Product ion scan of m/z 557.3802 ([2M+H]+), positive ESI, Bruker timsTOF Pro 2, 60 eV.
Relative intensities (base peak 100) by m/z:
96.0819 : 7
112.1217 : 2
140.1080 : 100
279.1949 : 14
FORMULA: C13H22N6O
SMILES: N1(C(=O)CC2CCN(C)CC2)CCCC1c1nnn[nH]1
